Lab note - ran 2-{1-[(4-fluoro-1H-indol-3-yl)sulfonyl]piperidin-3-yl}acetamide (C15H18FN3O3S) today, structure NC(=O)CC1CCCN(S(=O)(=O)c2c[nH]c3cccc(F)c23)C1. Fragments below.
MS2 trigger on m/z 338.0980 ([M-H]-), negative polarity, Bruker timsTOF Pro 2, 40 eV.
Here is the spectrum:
LARGE (30-100%) at m/z 133.033 [C5H9O2S-], 149.028, 196.995 [C8H4FNO2S-].
MEDIUM (5-30%) at m/z 338.098 [C15H17FN3O3S-].
SMALL (0-5%) at m/z 113.027.
Collision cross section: 167.5
